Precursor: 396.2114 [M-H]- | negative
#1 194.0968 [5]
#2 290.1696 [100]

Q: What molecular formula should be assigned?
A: C23H31N3OS
Q: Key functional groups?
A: alcohol; tertiary amine; benzene ring
Q: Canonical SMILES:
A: CN(C)C1CCCCC1NC(=S)NC(c1ccccc1)C(O)c1ccccc1
Q: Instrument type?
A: Orbitrap ID-X
Q: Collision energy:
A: NCE 20%
